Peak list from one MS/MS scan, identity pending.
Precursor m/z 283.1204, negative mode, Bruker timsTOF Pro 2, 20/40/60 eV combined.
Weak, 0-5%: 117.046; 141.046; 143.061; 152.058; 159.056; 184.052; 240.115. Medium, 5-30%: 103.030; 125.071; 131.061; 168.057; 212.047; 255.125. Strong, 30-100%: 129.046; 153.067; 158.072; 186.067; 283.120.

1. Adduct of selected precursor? [M-H]-
2. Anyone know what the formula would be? C15H16N4O2
3. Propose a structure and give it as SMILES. O=C(CNC(=O)c1ccc2cnccc2n1)NCC1CC1
